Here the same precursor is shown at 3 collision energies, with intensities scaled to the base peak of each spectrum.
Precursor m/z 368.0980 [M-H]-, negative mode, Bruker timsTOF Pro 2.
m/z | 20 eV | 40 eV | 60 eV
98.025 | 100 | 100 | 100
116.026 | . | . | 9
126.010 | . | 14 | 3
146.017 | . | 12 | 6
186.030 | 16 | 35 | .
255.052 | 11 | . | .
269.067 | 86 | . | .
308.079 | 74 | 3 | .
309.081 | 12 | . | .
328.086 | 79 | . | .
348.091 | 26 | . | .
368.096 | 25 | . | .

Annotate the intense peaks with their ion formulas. 348.091 C15H12F2N5O3-, 328.086 C15H11FN5O3-, 308.079 C15H10N5O3-, 269.067 C11H8F3N4O-, 255.052 C12H7N4O3-, 186.030 C7H3F3N3-
Which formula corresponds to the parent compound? C15H14F3N5O3
Inferred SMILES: O=C(CCN1C(=O)CCC1=O)NCc1nnc2ccc(C(F)(F)F)cn12
